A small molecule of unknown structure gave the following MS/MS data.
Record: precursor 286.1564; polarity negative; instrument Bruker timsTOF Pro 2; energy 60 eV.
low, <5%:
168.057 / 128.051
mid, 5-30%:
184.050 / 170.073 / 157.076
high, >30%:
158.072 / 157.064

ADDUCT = [M-H]-
PRECURSOR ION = C16H20N3O2-
FRAGMENTS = 184.050 C10H6N3O-; 170.073 C10H8N3-; 158.072 C9H8N3-
FORMULA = C16H21N3O2
GROUPS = amide, alcohol, benzene ring, pyrazole
SMILES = CC(C)CC(=O)Nc1cc(-c2ccccc2)nn1CCO
